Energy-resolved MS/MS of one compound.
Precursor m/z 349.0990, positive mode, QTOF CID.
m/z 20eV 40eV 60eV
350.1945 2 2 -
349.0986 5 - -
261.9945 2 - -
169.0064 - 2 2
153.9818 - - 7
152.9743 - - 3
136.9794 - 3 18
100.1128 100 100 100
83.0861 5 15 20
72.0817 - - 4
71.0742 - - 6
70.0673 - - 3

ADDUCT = [M+H]+
FRAGMENTS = 136.9794 C7H2ClO+; 100.1128 C6H14N+; 83.0861 C6H11+
FORMULA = C14H21ClN2O4S
SMILES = Clc1cc(S(=O)(=O)NC(CC)(CC)CN)ccc1C(=O)OC
